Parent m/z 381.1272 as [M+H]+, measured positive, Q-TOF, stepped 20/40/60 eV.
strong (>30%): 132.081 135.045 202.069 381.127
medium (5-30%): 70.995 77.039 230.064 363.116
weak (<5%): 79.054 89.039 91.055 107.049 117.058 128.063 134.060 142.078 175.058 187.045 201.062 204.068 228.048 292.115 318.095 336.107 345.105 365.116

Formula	C21H20N2O3S
Precursor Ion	C21H21N2O3S+
Fragments	363.116 C21H19N2O2S+, 230.064 C13H12NOS+, 202.069 C12H12NS+, 135.045 C8H7O2+, 132.081 C9H10N+
Neutral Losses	H2O (water) to 363.116
Diagnostic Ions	77.039 = phenyl
Name	3-({2-[2-(2,4-dimethylphenyl)-1,3-thiazol-4-yl]acetamido}methyl)benzoic acid
Smiles	Cc1ccc(-c2nc(CC(=O)NCc3cccc(C(=O)O)c3)cs2)c(C)c1
